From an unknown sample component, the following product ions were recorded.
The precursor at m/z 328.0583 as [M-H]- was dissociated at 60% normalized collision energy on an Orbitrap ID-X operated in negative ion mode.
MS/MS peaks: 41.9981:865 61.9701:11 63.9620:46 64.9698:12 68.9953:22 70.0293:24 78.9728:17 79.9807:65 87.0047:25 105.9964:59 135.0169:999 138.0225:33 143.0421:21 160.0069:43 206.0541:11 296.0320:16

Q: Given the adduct [M-H]-, what is the neutral mass? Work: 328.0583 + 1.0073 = 329.0656 Da.
There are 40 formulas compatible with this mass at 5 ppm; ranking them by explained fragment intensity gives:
C10H14F3N3O4S -0.4 ppm, 100%
C8H8F5N7O2 -1.2 ppm, 91%
C11H7F4N7O +2.3 ppm, 91%
Anyone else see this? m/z 79.9807 fits H2NO2S- from C10H14F3N3O4S but nothing from C8H8F5N7O2.
Formula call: C10H14F3N3O4S | -0.4 ppm | RDBE 4
How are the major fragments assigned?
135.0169 C4H2F3N2-, loss of C6H11NO4S
105.9964 C2H4NO2S-, loss of C8H9F3N2O2
79.9807 H2NO2S-, loss of C10H11F3N2O2
63.9620 O2S-, loss of C10H13F3N3O2
41.9981 CNO-, loss of C9H13F3N2O3S; cyanate
Each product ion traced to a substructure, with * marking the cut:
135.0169 *n1ccc(C(F)(F)F)n1
105.9964 *CCS(=O)(=O)N*
79.9807 *NS(*)(=O)=O
Final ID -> COCCS(=O)(=O)NC(=O)C(C)n1ccc(C(F)(F)F)n1 | C10H14F3N3O4S
